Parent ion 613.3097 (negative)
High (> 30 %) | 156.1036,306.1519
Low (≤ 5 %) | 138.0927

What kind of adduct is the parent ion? [2M-H]-
Which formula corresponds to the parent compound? C17H22FNO3
Determine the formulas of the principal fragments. 156.1036 C8H14NO2-
Top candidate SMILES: CC(C(=O)N1CCCCC1CCC(=O)O)c1cccc(F)c1
Which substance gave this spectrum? 3-{1-[2-(3-fluorophenyl)propanoyl]piperidin-2-yl}propanoic acid
Instrument: Bruker timsTOF Pro 2
Energy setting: stepped 20/40/60 eV
CCS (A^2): 242.8
